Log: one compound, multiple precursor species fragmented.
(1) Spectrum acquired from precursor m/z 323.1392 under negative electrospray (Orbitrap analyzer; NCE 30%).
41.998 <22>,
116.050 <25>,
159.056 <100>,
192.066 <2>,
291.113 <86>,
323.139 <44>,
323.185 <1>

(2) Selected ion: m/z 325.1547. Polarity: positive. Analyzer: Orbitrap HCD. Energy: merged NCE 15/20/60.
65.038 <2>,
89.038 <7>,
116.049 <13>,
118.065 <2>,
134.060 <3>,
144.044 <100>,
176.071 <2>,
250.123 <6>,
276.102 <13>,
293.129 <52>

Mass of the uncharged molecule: 324.1465 from 323.1392 as [M-H]-, 324.1474 from 325.1547 as [M+H]+.
FORMULA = C19H20N2O3
FRAGMENTS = from the [M+H]+ precursor, 293.129 C18H17N2O2+, 276.102 C18H14NO2+, 144.044 C9H6NO+, 116.049 C8H6N+, 89.038 C7H5+
SMILES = COc1cccc(C(CNC(=O)c2cc3ccccc3[nH]2)OC)c1
